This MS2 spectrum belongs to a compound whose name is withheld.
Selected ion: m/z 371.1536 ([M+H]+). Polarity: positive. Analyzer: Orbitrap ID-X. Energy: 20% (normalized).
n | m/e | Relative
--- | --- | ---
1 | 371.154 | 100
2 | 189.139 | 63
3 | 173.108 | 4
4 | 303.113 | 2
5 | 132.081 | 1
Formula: C19H22N4O2S
Smiles: Cc1ccccc1N1CCN(CC2=NS(=O)(=O)c3ccccc3N2)CC1
